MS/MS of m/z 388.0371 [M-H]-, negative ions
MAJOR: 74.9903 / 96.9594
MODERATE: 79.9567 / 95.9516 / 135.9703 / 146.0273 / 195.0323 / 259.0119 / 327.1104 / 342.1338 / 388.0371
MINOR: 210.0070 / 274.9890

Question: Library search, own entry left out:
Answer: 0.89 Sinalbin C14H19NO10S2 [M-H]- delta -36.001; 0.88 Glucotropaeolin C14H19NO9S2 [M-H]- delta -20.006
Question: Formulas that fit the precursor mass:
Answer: C16H4F5N7 (-1.2 ppm), C11H19NO10S2 (-1.7 ppm), C17H8N7O3P (+4.5 ppm); 96 CHNOPSFCl formulas within 5 ppm
Question: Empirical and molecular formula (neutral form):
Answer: C11H19NO10S2
Question: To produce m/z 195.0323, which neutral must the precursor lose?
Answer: C5H7NO5S
Question: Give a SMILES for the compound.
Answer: C=CC(O)CC(=NOS(=O)(=O)O)SC1OC(CO)C(O)C(O)C1O
Question: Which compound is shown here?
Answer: Progoitrin
Question: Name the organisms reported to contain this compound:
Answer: Brassica napus, Brassica oleracea, Brassica rapa, among others
Question: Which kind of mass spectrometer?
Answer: Orbitrap ID-X
Question: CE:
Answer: 30% (normalized)
